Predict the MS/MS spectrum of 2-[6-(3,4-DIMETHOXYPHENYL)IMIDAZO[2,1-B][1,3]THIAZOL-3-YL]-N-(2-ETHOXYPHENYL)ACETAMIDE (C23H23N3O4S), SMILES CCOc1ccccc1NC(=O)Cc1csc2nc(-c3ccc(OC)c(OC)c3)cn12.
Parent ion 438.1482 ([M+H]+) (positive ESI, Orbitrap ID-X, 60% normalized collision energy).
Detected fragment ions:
174.0909, 5
177.0782, 8 <C10H11NO2+>
208.0423, 2
230.0504, 6 <C12H10N2OS+>
231.0573, 2 <C12H11N2OS+>
235.0534, 14
241.0968, 2
242.0518, 2
257.0375, 5 <C13H9N2O2S+>
258.0454, 11 <C13H10N2O2S+>
259.0532, 14 <C13H11N2O2S+>
273.0689, 3 <C14H13N2O2S+>
274.0771, 100 <C14H14N2O2S+>
285.0329, 15 <C14H9N2O3S+>
286.0407, 5
301.0641, 41 <C15H13N2O3S+>
422.1168, 10 <C22H20N3O4S+>
